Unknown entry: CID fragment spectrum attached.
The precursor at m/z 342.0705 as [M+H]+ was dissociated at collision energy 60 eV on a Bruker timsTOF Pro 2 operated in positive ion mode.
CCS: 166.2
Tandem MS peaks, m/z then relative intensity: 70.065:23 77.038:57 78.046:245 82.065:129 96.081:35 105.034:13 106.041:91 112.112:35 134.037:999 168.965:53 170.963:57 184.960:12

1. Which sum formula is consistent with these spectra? C15H20BrNO3
2. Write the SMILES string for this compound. CCC1(O)CCN(C(C(=O)O)c2ccccc2Br)CC1
